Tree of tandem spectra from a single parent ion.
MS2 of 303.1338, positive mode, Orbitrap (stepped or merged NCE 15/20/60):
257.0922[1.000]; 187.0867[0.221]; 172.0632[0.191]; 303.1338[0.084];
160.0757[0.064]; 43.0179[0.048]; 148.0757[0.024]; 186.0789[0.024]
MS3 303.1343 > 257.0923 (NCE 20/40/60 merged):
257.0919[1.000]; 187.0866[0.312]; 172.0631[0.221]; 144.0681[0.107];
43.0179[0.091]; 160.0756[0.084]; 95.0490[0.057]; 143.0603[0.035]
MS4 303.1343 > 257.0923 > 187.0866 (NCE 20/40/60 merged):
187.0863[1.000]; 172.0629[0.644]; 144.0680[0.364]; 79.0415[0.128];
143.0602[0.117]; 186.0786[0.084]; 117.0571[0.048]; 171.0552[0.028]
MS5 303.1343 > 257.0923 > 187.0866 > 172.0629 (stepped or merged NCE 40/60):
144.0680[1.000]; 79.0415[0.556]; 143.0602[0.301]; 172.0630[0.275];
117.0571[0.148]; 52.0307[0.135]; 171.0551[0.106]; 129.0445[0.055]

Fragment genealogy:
C16H19N2O4+ -(C2H6O)-> C14H13N2O3+ -(C3H2O2)-> C11H11N2O+ -(CH3)-> C10H8N2O+
ADDUCT: [M+H]+
FORMULA: C16H18N2O4
SMILES: CCOC(=O)c1nn(-c2cccc(OC)c2)c(C)c1C(C)=O
